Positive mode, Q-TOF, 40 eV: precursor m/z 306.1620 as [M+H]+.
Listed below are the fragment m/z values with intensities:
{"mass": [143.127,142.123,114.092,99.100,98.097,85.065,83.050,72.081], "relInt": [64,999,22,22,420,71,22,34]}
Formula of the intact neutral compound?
C16H20FN3O2
SMILES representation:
C(c1nc(-c2ccccc2F)no1)N(CC)CC1CCCO1
